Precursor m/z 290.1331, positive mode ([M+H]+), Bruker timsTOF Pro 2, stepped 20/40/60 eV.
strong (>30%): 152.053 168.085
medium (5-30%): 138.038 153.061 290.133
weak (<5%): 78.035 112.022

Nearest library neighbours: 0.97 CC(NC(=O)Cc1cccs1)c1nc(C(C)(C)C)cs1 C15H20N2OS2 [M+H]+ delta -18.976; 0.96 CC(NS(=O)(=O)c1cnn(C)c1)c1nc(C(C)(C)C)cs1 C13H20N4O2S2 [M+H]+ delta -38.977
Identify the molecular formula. C15H19N3OS
Parent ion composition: C15H20N3OS+
Fragment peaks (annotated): 168.085 C9H14NS+, 153.061 C8H11NS+, 152.053 C8H10NS+, 138.038 C7H8NS+
Which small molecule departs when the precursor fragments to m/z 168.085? C6H6N2O
Functional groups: amide; pyridine; thiazole
What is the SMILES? C(=O)(NC(C)c1nc(C(C)(C)C)cs1)c1ccccn1
